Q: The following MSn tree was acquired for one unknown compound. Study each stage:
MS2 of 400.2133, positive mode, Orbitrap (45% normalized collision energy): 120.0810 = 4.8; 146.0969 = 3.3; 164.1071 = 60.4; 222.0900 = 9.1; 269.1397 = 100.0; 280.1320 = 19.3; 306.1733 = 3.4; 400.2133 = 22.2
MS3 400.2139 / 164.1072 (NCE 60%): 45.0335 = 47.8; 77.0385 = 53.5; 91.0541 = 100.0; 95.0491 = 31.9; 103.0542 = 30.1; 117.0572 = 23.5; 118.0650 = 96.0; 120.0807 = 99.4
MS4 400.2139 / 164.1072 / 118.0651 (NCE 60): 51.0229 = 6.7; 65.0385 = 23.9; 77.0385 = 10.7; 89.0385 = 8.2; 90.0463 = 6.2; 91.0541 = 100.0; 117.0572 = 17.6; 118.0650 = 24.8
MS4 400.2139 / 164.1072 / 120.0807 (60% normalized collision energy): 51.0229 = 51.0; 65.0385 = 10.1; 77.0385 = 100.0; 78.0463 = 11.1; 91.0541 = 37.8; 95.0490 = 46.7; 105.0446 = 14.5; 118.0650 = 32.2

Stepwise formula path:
C24H26N5O+, minus C14H12N4 gives C10H14NO+, minus C2H6O gives C8H8N+
C24H26N5O+, minus C14H12N4 gives C10H14NO+, minus C2H4O gives C8H10N+
1. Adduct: [M+H]+
2. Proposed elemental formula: C24H25N5O
3. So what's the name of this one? N-(3,5-DIMETHYLPHENYL)-2-[4-(MORPHOLIN-4-YL)PHENYL]IMIDAZO[1,2-A]PYRAZIN-3-AMINE
4. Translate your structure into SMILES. Cc1cc(C)cc(Nc2c(-c3ccc(N4CCOCC4)cc3)nc3cnccn23)c1
